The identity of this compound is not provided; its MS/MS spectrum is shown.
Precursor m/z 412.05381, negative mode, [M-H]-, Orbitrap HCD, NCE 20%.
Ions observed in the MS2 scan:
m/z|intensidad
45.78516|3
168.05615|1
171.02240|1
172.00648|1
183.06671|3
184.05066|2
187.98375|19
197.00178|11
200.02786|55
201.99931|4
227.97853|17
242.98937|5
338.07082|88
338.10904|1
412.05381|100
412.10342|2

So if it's [M-H]-, the molecule itself is 412.05381 + 1.0073 = 413.0611 Da.
With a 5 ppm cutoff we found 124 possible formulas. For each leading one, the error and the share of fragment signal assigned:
C13H16ClN9OS2 +0.8 ppm, 98%
C12H16N9O2PS2 +1.2 ppm, 98%
C18H15N5O3S2 -1.3 ppm, 98%
Rather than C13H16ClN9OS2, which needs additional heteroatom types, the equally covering C18H15N5O3S2 is selected (-1.3 ppm, RDBE 14).
Can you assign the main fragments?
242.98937 C8H7N2O3S2-, loss of C10H7N3
227.97853 C8H6NO3S2-, loss of C10H8N4
201.99931 C7H8NO2S2-, loss of C11H6N4O
197.00178 C7H5N2O3S-, loss of C11H9N3S
The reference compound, NS(=O)(=O)c1ccc(NC(=O)CSc2nnc3ccc4ccccc4n23)cc1, has the formula C18H15N5O3S2.
